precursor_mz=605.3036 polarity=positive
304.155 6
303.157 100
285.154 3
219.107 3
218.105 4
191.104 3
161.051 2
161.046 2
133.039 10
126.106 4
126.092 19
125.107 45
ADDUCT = [2M+H]+
FORMULA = C14H18N6O2
PRECURSOR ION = C28H37N12O4+
GROUPS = amide; lactam; pyridine
SMILES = CC(CN1CCCC1=O)NC(=O)c1cnc2c(c1)nnn2C
NAME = 3-methyl-N-[1-(2-oxopyrrolidin-1-yl)propan-2-yl]-3H-[1,2,3]triazolo[4,5-b]pyridine-6-carboxamide
INSTRUMENT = Bruker timsTOF Pro 2
COLLISION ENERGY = 20/40/60 eV combined
CCS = 224.4
